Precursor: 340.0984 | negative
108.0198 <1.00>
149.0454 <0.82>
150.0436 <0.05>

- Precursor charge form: [M-H]-
- Which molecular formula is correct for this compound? C15H15N7OS
- Assigned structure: C(CNc1nc(CC)nc2sccc12)c1nnc2c(=O)[nH]ccn12
- MS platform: Bruker timsTOF Pro 2
- Which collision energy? 40 eV
- CCS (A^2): 193.3
